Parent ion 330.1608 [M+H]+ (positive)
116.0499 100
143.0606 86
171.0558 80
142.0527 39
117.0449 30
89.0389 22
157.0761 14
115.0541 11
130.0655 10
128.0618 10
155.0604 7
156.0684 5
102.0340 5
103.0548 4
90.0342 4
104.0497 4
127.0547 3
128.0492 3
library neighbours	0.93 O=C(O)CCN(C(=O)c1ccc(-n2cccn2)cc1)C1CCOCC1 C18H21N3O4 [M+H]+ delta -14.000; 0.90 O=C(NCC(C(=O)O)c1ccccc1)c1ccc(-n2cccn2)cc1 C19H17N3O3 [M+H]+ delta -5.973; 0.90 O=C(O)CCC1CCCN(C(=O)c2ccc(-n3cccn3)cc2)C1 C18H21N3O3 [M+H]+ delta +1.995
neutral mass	329.1528
candidate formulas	C21H19N3O (+2.2 ppm), C16H25FNO3P (-6.3 ppm), C8H21F2N9OS (-6.9 ppm); 41 CHNOPSFCl formulas within 10 ppm
formula	C21H19N3O
fragments	171.0558 C10H7N2O+, 143.0606 C9H7N2+, 142.0527 C9H6N2+, 116.0499 C8H6N+, 89.0389 C7H5+
smiles	O=C(c1ccc(-n2cccn2)cc1)N1CC=C(c2ccccc2)CC1
instrument	Bruker timsTOF Pro 2
collision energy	60 eV
ccs	186.7
